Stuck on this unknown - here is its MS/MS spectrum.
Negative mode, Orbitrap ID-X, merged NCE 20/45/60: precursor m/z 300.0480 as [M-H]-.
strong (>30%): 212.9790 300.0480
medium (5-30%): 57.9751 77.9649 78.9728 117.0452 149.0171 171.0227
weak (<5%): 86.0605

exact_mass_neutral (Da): 301.0555. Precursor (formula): C11H14N3O3S2-. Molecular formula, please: C11H15N3O3S2. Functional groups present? aniline nitrogen, sulfonamide, benzene ring, morpholine. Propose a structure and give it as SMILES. NS(=O)(=O)c1ccc(NC(=S)N2CCOCC2)cc1.
